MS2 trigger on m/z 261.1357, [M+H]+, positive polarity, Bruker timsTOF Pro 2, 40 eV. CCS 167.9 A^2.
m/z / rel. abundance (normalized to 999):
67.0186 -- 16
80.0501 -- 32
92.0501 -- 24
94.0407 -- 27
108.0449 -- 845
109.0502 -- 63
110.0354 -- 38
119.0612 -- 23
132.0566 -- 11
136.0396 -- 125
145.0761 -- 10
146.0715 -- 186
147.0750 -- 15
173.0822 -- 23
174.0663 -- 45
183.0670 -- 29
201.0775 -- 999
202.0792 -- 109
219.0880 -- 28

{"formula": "C13H16N4O2", "smiles": "Cc1cc(C(=O)Nc2ccnn2C(C)C)cc(O)n1"}
